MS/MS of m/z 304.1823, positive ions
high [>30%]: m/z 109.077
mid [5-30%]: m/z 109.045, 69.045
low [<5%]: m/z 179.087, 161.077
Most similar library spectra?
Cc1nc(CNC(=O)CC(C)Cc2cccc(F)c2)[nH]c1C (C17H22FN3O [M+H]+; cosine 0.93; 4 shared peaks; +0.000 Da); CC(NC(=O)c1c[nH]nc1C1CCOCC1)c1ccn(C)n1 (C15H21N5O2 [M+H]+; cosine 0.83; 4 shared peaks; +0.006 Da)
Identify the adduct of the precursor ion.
[M+H]+
What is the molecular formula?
C17H22FN3O
Q: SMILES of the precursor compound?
CC(CC(=O)NC(C)(C)c1ncc[nH]1)Cc1cccc(F)c1
MS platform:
Bruker timsTOF Pro 2
CE:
40 eV
CCS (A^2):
166.7
